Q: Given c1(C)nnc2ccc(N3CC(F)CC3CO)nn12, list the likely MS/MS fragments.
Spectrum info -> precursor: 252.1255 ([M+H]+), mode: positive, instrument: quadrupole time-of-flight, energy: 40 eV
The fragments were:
80.0506   12
88.0569   19
102.0720   17
134.0597   29
135.0673   100
156.0828   53
162.0784   12
165.0830   10
188.0940   11
214.1097   27
232.1205   27
252.1264   69
CCS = 154.3
